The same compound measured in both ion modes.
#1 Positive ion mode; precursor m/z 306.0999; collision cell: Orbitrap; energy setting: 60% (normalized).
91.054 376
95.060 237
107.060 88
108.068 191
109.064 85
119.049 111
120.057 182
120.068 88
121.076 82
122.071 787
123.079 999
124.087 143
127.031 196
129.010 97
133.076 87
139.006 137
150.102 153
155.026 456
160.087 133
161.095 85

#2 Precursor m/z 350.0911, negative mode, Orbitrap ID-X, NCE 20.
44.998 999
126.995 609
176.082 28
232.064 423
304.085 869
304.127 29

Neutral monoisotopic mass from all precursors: 305.0926 from 306.0999 as [M+H]+, 305.0929 from 350.0911 as [M+HCOO]-.
Empirical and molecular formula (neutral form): C15H16ClN3O2. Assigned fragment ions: from the [M+HCOO]- precursor, 304.085 C15H15ClN3O2-, 232.064 C12H11ClN3-, 126.995 C6H4ClO-. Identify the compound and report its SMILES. Cc1cc(CNC(=O)C(C)Oc2cccc(Cl)c2)ncn1.
